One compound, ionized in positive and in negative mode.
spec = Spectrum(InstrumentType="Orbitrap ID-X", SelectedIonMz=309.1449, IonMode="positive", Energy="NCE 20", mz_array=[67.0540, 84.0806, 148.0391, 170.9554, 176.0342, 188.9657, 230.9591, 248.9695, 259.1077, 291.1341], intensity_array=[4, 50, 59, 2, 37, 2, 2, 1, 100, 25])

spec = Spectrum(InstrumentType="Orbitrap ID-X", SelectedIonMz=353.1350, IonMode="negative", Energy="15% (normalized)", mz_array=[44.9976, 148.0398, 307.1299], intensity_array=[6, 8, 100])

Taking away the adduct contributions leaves 308.1376 from 309.1449 as [M+H]+; 308.1368 from 353.1350 as [M+HCOO]-.
formula	C15H20N2O5
fragments	from the [M+HCOO]- precursor, 307.1299 C15H19N2O5-, 148.0398 C8H6NO2-
smiles	COCCC(C)(O)CNC(=O)Cn1c(=O)oc2ccccc21
